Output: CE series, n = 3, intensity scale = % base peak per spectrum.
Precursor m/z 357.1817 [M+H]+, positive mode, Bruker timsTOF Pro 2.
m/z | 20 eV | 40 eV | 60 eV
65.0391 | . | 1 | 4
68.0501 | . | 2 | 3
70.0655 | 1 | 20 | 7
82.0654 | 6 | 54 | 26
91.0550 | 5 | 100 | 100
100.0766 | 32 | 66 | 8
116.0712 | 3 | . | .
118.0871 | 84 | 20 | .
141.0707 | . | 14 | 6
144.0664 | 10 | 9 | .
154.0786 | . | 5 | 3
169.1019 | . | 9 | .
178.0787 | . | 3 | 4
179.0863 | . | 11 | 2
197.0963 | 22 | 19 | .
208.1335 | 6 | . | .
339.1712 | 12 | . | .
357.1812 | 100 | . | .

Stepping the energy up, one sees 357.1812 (C20H25N2O4+) lose its lead to 91.0550 (C7H7+).
1. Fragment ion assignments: 339.1712 C20H23N2O3+; 197.0963 C14H13O+; 179.0863 C14H11+; 118.0871 C5H12NO2+; 100.0766 C5H10NO+; 91.0550 C7H7+; 82.0654 C5H8N+; 70.0655 C4H8N+
2. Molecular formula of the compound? C20H24N2O4
3. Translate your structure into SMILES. OCC1(O)CCN(C(=O)NCc2cccc(OCc3ccccc3)c2)C1
